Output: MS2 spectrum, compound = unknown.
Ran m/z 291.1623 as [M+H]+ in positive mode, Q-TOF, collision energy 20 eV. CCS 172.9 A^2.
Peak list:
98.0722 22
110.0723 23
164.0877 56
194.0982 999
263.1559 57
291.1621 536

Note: [M+H]+ assumed; M = 291.1623 - 1.0073 = 290.1550 Da.
formula_candidates=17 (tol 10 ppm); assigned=C15H19FN4O; error=+2.5 ppm; rdbe=8
Taking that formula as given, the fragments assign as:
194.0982 C11H13FNO+, loss of C4H7N3
164.0877 C10H11FN+, loss of C5H9N3O
Matched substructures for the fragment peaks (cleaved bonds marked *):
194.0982 *CN1CCOC(c2cccc(F)c2)C1
This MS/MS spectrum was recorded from CCn1nncc1CN1CCOC(c2cccc(F)c2)C1, which has the formula C15H19FN4O.
